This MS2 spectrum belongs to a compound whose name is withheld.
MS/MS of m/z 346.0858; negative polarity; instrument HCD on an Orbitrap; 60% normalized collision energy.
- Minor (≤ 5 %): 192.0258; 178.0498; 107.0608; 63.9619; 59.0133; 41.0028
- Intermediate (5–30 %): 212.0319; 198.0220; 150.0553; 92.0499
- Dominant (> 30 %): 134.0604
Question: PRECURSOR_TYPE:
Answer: [M-H]-
Question: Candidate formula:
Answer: C16H17N3O4S
Question: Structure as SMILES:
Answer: CC(=O)Nc1ccc(S(=O)(=O)NNC(=O)c2cccc(C)c2)cc1
Question: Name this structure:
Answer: N-(4-{[2-(3-methylbenzoyl)hydrazino]sulfonyl}phenyl)acetamide
